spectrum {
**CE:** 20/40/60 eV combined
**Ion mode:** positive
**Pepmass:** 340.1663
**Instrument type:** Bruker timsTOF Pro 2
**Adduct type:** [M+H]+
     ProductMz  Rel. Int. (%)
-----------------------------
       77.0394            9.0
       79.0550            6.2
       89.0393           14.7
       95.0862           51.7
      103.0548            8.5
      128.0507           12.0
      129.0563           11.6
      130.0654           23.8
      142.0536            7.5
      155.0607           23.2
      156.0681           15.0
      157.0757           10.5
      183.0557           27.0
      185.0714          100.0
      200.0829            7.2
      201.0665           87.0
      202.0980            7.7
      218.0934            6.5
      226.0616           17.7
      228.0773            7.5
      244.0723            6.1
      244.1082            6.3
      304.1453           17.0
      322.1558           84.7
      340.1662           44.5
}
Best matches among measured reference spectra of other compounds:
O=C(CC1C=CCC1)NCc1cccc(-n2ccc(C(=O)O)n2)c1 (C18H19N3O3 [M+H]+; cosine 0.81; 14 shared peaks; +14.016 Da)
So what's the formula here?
C19H21N3O3
Please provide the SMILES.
O=C(CC1=CCCCC1)NCc1cccc(-n2ccc(C(=O)O)n2)c1
